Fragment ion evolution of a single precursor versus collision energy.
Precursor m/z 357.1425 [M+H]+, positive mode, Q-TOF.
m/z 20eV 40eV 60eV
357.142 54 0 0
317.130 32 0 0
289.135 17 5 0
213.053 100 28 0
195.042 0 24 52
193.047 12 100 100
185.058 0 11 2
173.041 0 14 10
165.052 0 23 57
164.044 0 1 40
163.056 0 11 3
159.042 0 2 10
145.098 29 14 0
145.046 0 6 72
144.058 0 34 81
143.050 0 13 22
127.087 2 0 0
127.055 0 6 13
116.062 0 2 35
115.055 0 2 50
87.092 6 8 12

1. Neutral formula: C17H19F3N2O3
2. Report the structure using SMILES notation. c1(C2CC2C(=O)N2CCN(C(=O)CO)CC2)ccccc1C(F)(F)F
